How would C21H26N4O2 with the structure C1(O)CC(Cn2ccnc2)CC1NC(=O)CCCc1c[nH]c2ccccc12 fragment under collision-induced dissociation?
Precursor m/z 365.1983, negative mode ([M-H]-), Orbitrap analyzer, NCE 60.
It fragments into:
MZ	intensity
41.998	47
58.029	57
67.030	999
116.050	59
130.066	27
142.066	97
156.082	25
184.077	26
201.103	134
